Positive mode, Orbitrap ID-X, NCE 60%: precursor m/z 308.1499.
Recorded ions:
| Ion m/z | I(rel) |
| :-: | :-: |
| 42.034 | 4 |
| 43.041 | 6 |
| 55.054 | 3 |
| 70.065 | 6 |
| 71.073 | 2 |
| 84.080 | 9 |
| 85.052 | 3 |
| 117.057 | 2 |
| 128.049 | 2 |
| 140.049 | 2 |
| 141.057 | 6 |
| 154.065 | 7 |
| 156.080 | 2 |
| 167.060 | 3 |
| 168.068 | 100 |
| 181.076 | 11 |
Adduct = [M+H]+
Neutral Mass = 307.1433
Formula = C17H17N5O
Groups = amide, benzene ring, pyridine, pyrrolidine
Smiles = n1(CC(=O)N2CCCC2)cc(-c2cnc3ccccc3c2)nn1
